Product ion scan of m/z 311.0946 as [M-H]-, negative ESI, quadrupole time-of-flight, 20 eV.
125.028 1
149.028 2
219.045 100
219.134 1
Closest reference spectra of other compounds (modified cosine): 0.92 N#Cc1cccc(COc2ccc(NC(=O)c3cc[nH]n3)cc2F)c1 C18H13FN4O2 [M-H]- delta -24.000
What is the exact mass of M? 312.1023
Formula: C16H13FN4O2
Deduced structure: O=C(Nc1ccc(OCc2ccccn2)c(F)c1)c1cc[nH]n1
